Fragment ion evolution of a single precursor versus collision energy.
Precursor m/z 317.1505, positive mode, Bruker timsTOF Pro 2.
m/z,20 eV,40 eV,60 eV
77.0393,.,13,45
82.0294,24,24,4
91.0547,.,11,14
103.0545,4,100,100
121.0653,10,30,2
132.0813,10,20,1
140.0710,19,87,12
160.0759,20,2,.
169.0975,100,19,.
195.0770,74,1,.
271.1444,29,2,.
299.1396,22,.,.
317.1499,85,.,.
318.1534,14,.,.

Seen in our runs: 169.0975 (C8H13N2O2+) tops the low-energy scan, 103.0545 (C8H7+) tops the high-energy scan.
Adduct	[M+H]+
Fragments	299.1396 C17H19N2O3+, 271.1444 C16H19N2O2+, 195.0770 C9H11N2O3+, 169.0975 C8H13N2O2+, 160.0759 C10H10NO+, 140.0710 C7H10NO2+, 132.0813 C9H10N+, 121.0653 C8H9O+
Formula	C17H20N2O4
Smiles	c1ccccc1CC(O)C(=O)N1CC(c2cc(COC)on2)C1
Name	(2S)-2-hydroxy-1-{3-[5-(methoxymethyl)-1,2-oxazol-3-yl]azetidin-1-yl}-3-phenylpropan-1-one
